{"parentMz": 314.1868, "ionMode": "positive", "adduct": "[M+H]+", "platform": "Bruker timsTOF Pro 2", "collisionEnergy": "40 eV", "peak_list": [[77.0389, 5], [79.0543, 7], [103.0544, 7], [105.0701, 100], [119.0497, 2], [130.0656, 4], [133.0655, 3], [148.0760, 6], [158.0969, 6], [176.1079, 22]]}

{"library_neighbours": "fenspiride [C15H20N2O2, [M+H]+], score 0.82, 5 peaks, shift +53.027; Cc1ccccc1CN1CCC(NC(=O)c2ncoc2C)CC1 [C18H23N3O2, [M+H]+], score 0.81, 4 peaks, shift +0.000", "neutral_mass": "313.1790", "formula": "C18H23N3O2", "groups": "urea, benzene ring", "smiles": "CCN(CCc1ccccc1)C(=O)Nc1c(C)noc1C1CC1", "name": "3-(5-cyclopropyl-3-methyl-1,2-oxazol-4-yl)-1-ethyl-1-(2-phenylethyl)urea"}
